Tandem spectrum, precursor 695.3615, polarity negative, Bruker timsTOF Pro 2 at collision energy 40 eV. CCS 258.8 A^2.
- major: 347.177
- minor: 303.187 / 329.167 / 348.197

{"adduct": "[2M-H]-", "formula": "C19H25FN2O3", "fragments": "347.177 C19H24FN2O3-", "rdbe": "8", "groups": "carboxylic acid, amide, tertiary amine, benzene ring, pyrrolidine, aryl fluoride", "smiles": "O=C(CN1C(C(=O)O)CC2CCCCC21)NCCc1ccc(F)cc1"}
